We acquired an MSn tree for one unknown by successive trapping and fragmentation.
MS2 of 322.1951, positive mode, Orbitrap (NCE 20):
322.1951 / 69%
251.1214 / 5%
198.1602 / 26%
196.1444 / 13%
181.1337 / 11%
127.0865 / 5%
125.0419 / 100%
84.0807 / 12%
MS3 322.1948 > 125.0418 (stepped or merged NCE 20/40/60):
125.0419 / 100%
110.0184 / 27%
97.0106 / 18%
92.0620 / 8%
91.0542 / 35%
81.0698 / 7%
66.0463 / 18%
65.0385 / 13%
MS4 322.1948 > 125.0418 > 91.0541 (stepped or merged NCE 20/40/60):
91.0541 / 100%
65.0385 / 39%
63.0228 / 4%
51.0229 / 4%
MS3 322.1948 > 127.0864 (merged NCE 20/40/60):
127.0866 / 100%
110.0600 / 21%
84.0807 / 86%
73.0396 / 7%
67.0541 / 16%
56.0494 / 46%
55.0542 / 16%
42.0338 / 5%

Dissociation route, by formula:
C17H28N3OS+ -(C10H19N3O)-> C7H9S+ -(H2S)-> C7H7+
C17H28N3OS+ -(C11H17NS)-> C6H11N2O+
Which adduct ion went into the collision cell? [M+H]+. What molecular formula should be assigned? C17H27N3OS. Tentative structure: CCc1ccc(CNC(=O)N2CCCC(N3CCCC3)C2)s1.
